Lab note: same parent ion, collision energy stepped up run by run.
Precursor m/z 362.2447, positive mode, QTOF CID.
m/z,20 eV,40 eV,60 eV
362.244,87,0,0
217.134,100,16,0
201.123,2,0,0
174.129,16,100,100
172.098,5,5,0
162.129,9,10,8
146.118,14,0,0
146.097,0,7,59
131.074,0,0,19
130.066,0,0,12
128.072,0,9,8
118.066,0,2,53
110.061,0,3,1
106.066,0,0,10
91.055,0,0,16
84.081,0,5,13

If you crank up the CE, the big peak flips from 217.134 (C13H17N2O+) to 174.129 (C12H16N+).
1. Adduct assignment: [M+H]+
2. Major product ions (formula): 217.134 C13H17N2O+, 174.129 C12H16N+, 146.118 C7H16NO2+, 146.097 C10H12N+, 131.074 C9H9N+, 130.066 C9H8N+, 118.066 C8H8N+, 91.055 C7H7+
3. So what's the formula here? C20H31N3O3
4. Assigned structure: O=C(NCc1ccccc1N1CCCCC1)N1CCCC(OCCO)C1
